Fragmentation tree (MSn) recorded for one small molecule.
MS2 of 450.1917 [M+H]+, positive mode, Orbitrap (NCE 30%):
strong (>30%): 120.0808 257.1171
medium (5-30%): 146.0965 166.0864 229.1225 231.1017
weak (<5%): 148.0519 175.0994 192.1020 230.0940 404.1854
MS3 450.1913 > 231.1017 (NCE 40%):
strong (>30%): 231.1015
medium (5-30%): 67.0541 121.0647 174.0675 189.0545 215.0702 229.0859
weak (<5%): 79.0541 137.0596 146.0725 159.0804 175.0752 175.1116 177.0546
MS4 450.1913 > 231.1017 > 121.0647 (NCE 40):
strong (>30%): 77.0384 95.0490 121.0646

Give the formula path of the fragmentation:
C26H28NO6+ -(C12H13NO3)-> C14H15O3+ -(C6H6O2)-> C8H9O+
Q: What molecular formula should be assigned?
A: C26H27NO6
Q: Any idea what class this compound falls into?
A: Carboxylic acids and derivatives / Amino acids, peptides, and analogues
Q: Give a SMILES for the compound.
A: c1(OC(C)C(=O)NC(Cc2ccccc2)C(=O)O)ccc2c3c(c(=O)oc2c1C)CCCC3
